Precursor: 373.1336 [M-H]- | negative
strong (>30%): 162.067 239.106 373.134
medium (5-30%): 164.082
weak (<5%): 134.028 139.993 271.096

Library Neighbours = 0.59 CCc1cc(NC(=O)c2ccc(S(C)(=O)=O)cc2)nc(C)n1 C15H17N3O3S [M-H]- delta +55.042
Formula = C18H22N4O3S
Fragments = 164.082 C8H10N3O-; 162.067 C8H8N3O-
Groups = amide; sulfonamide; benzene ring; pyrrolidine; pyrazole
Smiles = Cc1c(NC(=O)c2ccc(S(=O)(=O)N3CCCC3)cc2)n[nH]c1C1CC1
Instrument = Orbitrap ID-X
Collision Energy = merged NCE 20/45/60
